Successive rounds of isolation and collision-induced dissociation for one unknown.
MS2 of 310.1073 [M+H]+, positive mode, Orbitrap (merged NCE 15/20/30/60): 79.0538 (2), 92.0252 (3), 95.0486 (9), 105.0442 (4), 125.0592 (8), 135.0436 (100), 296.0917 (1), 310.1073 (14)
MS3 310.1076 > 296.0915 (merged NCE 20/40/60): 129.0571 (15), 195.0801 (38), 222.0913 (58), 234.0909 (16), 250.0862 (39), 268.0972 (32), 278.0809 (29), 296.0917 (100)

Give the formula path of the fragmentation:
C18H16NO4+ -(CH2)-> C17H14NO4+
Neutral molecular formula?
C18H15NO4
What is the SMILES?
c1(=O)cc(OC(=O)c2ccc(OC)cc2)c2ccccc2n1C
Can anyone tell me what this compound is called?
1-methyl-2-oxo-1,2-dihydro-4-quinolinyl 4-methoxybenzoate
